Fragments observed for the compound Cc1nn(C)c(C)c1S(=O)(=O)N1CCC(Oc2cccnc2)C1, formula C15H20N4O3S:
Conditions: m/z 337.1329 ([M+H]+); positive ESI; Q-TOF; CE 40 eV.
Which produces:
**over 30%** 96.045 [C5H6NO+] / 173.038
**5 to 30%** 109.076 [C6H9N2+] / 125.071 / 175.038
**up to 5%** 68.050 [C4H6N+] / 242.097 [C10H16N3O2S+]
